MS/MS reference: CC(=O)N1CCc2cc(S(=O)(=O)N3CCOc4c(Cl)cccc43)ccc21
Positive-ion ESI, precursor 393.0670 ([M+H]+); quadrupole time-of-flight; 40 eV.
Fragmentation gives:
Strong [> 30 %]: 119.0735 [C8H9N+]; 161.0843
Medium [5–30 %]: 104.0499 [C7H6N+]; 118.0658 [C8H8N+]; 133.0529; 134.0607 [C8H8NO+]; 140.0270 [C7H7ClN+]; 160.0765 [C10H10NO+]; 168.0217 [C8H7ClNO+]; 169.0294
Weak [≤ 5 %]: 105.0574 [C7H7N+]; 132.0448 [C8H6NO+]
CCS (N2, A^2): 188.6
